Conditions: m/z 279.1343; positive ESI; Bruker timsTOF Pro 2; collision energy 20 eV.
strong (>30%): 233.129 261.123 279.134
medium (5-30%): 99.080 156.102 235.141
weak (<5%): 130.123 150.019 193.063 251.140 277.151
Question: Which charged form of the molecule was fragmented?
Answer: [M+H]+
Question: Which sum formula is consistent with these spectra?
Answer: C14H18N2O4
Question: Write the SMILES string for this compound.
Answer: CN(CC1CCOCC1)C(=O)c1ccc(C(=O)O)nc1
